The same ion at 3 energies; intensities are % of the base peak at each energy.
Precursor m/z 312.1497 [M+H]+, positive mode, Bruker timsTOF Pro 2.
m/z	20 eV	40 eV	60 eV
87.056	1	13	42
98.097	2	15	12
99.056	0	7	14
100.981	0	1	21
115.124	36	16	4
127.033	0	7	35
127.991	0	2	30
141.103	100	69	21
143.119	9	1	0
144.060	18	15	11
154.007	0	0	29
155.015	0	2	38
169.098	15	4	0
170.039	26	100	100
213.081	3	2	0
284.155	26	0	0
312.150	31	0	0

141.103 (C7H13N2O+) is most intense at low collision energy but is overtaken by 170.039 (C6H8N3OS+) at high collision energy.
Product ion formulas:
284.155 C12H22N5OS+; 170.039 C6H8N3OS+; 169.098 C8H13N2O2+; 154.007 C5H4N3OS+; 144.060 C5H10N3S+; 141.103 C7H13N2O+; 127.991 C3H2N3OS+; 127.033 C5H7N2S+
MolecularFormula:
C13H21N5O2S
Which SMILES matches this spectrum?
CC(C)c1nnc(NC(=O)N2CCNC(=O)C2C(C)C)s1
Name:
3-oxo-2-(propan-2-yl)-N-[5-(propan-2-yl)-1,3,4-thiadiazol-2-yl]piperazine-1-carboxamide
